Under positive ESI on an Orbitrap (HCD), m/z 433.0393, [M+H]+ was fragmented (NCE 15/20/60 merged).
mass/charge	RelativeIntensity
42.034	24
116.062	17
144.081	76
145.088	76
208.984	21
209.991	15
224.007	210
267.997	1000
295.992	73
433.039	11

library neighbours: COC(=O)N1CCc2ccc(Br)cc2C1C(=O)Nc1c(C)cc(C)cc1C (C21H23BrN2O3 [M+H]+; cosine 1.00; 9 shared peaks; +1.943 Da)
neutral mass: 432.0321
formula: C19H17BrN2O5
groups: amide; methoxy; carbamate; benzene ring; aryl bromide
smiles: C1Oc2ccc(NC(=O)C3c4cc(Br)ccc4CCN3C(=O)OC)cc2O1
